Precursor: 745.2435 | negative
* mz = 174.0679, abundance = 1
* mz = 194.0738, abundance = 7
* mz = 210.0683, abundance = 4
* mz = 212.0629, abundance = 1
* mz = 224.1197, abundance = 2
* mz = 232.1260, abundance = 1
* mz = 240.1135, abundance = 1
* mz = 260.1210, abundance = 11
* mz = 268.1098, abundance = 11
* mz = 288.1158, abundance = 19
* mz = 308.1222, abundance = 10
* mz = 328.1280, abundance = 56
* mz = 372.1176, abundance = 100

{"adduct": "[2M-H]-", "formula": "C16H18F3N3O4", "precursor_ion": "C32H35F6N6O8-", "smiles": "CCc1oc(C(=O)NC(c2c(C)nn(C)c2C)C(F)(F)F)cc1C(=O)O", "instrument": "Bruker timsTOF Pro 2", "collision_energy": "stepped 20/40/60 eV", "ccs": "256.6"}
